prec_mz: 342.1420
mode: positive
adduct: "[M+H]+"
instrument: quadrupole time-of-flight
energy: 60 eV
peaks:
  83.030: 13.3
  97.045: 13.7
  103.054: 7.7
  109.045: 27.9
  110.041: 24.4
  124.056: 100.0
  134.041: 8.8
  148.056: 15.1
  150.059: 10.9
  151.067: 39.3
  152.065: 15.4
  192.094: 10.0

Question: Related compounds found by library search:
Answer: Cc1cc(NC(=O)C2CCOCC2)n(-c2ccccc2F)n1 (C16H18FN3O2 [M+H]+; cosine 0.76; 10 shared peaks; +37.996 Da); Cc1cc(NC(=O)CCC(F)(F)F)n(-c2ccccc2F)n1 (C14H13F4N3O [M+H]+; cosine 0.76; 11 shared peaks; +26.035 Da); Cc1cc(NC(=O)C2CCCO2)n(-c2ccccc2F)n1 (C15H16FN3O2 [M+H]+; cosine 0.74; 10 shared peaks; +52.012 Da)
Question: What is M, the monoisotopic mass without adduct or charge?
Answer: 341.1340
Question: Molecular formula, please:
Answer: C19H17F2N3O
Question: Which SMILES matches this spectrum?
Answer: Cc1cc(NC(=O)CCc2ccc(F)cc2)n(-c2ccc(F)cc2)n1
